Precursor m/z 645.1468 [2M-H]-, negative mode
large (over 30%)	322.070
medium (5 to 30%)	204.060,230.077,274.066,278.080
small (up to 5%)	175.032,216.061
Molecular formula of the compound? C14H17N3O2S2. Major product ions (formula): 278.080 C13H16N3S2-, 274.066 C13H12N3O2S-, 230.077 C12H12N3S-. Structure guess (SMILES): CSCCC(Nc1ncnc2sc3c(c12)CCC3)C(=O)O. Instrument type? Bruker timsTOF Pro 2. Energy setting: 20/40/60 eV combined. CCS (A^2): 243.8.
